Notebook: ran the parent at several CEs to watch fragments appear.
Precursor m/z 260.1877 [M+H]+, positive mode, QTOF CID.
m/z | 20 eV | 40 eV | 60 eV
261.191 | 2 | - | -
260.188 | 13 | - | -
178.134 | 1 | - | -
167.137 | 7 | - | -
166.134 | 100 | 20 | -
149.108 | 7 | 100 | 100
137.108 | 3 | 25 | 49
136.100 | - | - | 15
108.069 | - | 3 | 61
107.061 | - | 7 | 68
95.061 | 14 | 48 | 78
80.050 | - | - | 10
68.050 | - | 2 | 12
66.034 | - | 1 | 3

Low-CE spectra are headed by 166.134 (C9H16N3+); high-CE spectra are headed by 149.108 (C9H13N2+).
Fragment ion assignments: 166.134 C9H16N3+, 149.108 C9H13N2+, 137.108 C8H13N2+, 136.100 C8H12N2+, 108.069 C6H8N2+, 107.061 C6H7N2+, 95.061 C5H7N2+, 80.050 C5H6N+
Provide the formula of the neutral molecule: C14H21N5
SMILES: Cc1n[nH]cc1CNCCc1cn2c(n1)CCCC2
